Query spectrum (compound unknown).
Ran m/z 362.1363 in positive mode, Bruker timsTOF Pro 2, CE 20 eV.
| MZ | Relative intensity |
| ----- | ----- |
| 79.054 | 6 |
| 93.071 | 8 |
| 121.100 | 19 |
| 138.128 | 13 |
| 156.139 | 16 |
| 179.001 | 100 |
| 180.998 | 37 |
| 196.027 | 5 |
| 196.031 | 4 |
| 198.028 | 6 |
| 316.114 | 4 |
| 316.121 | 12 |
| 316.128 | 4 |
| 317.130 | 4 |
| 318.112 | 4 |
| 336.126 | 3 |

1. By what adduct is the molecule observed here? [M+H]+
2. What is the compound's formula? C17H20ClN5O2
3. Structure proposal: O=C(NCC1CCC2(CCCC2)O1)c1ccc(-n2cnnn2)cc1Cl
